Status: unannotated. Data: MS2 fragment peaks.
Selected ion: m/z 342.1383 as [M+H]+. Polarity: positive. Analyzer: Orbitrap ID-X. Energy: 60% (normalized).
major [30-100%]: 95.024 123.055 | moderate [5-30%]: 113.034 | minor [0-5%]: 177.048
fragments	123.055 C6H7N2O+; 95.024 C4H3N2O+
formula	C17H19N5OS
smiles	CCn1nccc1C(=O)N1CCN(c2nc3ccccc3s2)CC1
